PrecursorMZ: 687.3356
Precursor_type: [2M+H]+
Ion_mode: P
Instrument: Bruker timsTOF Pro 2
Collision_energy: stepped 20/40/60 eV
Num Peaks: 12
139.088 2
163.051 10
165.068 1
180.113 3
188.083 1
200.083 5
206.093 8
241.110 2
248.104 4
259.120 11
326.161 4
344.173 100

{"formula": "C17H21N5O3", "smiles": "n1cc(C(=O)N2CCOCC2c2c(C)n[nH]c2C)ccc1C(=O)NC"}
